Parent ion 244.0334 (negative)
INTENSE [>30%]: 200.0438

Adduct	[M-H]-
Candidate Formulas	C7H11N5OS2 (+0.7 ppm), C9H6F3N3O2 (-2.2 ppm), C12H5F2N3O (+2.5 ppm), C10H10F2NO2P (-4.3 ppm), C11H10ClF2NO (-5.0 ppm); 10 CHNOPSFCl formulas within 5 ppm
Formula	C9H6F3N3O2
Fragments	200.0438 C8H5F3N3-
Groups	carboxylic acid; pyrazole; pyrimidine; trifluoromethyl
Smiles	Cc1cc(C(=O)O)n2nc(C(F)(F)F)cc2n1
Instrument	Orbitrap ID-X
Collision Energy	20% (normalized)
